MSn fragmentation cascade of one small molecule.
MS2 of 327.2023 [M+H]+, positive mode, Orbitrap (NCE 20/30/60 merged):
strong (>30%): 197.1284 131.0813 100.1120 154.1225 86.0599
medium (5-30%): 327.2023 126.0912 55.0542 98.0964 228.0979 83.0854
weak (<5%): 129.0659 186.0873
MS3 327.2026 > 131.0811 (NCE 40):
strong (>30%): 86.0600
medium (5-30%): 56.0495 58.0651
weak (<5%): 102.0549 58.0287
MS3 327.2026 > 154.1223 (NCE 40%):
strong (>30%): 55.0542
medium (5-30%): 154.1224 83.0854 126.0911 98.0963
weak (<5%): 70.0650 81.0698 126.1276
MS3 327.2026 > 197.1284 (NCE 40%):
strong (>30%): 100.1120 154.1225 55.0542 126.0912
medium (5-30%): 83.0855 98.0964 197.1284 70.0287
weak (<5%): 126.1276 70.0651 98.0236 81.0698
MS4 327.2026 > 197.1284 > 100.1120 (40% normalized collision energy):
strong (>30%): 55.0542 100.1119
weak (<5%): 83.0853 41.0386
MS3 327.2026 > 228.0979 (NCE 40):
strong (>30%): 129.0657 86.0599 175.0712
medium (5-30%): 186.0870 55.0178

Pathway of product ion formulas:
C15H27N4O4+ -(C10H16N2O2)-> C5H11N2O2+
C15H27N4O4+ -(C6H11N3O3)-> C9H16NO+
C15H27N4O4+ -(C5H10N2O2)-> C10H17N2O2+ -(C4H3NO2)-> C6H14N+
C15H27N4O4+ -(C6H13N)-> C9H14N3O4+
Question: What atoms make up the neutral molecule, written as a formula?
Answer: C15H26N4O4
Question: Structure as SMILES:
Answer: NC(=O)C1CN(C(=O)NCCC(=O)N2CCCCCC2)CCO1
